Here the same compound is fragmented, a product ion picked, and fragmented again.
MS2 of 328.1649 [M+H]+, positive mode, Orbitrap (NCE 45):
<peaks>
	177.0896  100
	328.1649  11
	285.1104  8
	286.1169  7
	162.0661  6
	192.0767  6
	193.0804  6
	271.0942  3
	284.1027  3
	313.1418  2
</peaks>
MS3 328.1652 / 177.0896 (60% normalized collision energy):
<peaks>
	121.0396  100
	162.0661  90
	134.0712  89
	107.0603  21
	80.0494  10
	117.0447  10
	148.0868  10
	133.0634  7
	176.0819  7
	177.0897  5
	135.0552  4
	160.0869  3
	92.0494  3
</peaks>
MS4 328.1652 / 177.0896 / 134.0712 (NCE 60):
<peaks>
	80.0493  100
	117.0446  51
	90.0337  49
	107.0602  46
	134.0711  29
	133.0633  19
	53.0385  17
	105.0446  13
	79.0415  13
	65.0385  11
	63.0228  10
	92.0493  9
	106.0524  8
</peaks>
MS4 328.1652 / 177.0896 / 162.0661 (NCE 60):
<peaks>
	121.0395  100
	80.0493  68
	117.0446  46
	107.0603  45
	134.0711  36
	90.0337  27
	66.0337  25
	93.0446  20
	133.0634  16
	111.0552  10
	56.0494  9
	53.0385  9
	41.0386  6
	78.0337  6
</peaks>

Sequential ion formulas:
C18H22N3O3+, minus C9H11O2 gives C9H11N3O+, minus C2H3O gives C7H8N3+
C18H22N3O3+, minus C9H11O2 gives C9H11N3O+, minus CH3 gives C8H8N3O+
Q: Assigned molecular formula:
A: C18H21N3O3
Q: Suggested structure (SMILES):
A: CCCOc1cccc(Oc2cc3c(cc2N)n(C)c(=O)n3C)c1
